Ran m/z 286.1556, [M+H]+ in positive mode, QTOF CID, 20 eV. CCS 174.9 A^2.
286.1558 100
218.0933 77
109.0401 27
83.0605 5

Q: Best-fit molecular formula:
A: C16H19N3O2
Q: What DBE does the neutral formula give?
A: 9
Q: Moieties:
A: amide; benzene ring; pyrazole
Q: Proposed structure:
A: Cn1cc(C(=O)Nc2ccc(OC3CCCC3)cc2)cn1
